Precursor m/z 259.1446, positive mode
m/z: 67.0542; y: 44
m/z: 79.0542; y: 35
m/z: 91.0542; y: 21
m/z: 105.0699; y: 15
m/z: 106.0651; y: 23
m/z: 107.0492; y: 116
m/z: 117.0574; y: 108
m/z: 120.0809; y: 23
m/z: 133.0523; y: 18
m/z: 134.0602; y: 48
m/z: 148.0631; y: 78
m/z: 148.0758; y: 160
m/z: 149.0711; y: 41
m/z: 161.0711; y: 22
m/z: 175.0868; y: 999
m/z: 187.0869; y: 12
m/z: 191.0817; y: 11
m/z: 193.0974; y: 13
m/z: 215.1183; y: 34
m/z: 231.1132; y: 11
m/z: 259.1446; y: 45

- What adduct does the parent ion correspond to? [M+H]+
- Neutral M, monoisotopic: 258.1368
- Which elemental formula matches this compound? C15H18N2O2
- Looking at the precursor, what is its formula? C15H19N2O2+
- Elucidated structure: Cc1cccc2nc(N3CCOCC4(CC4)C3)oc12
- Instrument: Orbitrap ID-X
- CE: NCE 45
